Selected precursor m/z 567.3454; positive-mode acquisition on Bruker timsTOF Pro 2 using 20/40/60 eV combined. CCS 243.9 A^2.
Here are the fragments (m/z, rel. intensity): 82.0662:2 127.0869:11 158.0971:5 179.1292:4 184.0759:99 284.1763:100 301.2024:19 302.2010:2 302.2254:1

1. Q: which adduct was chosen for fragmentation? [2M+H]+
2. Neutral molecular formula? C17H21N3O
3. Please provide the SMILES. Cn1c(C(=O)N2CCC(CN)C2)ccc1-c1ccccc1
